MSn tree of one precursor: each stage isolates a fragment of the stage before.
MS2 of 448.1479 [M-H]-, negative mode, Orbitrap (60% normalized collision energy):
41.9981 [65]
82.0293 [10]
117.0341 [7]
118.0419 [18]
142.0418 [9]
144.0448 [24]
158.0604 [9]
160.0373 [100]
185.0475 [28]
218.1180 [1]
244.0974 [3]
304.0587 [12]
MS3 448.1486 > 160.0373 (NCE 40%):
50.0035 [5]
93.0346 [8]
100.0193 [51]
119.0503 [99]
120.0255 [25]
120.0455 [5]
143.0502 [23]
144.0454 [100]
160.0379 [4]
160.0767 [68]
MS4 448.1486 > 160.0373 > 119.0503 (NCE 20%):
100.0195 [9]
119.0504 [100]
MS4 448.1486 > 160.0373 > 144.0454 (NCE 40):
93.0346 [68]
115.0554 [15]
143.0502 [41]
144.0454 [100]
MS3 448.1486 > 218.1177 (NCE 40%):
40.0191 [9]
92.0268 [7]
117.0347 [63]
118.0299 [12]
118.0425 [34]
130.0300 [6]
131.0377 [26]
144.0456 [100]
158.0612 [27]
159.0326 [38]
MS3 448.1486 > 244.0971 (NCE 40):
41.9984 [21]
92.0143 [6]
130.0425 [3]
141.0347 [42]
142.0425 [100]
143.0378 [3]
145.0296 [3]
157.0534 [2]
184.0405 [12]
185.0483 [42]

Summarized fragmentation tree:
C22H21F3N3O4- -(C15H16N2O4)-> C7H5F3N-
C22H21F3N3O4- -(C9H5F3N2O2)-> C13H16NO2-
C22H21F3N3O4- -(C8H7F3N2O)-> C14H14NO3-
{"formula": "C22H22F3N3O4", "smiles": "COCCOc1ccc(C2NC(=O)NC(C)=C2C(=O)Nc2ccccc2C(F)(F)F)cc1"}
